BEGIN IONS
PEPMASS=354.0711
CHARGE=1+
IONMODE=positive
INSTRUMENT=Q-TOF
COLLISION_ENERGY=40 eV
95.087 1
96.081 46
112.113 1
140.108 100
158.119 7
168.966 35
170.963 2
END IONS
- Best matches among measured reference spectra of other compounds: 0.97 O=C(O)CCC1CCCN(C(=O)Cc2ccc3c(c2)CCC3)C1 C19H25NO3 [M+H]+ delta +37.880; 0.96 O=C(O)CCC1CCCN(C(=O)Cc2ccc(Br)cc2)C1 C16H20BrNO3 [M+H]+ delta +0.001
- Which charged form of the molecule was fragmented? [M+H]+
- Give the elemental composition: C16H20BrNO3
- Identify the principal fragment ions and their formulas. 168.966 C7H6Br+, 158.119 C8H16NO2+, 140.108 C8H14NO+, 96.081 C6H10N+
- Suggested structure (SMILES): O=C(O)CCC1CCCN(C(=O)Cc2cccc(Br)c2)C1
- Name: 3-{1-[2-(3-bromophenyl)acetyl]piperidin-3-yl}propanoic acid
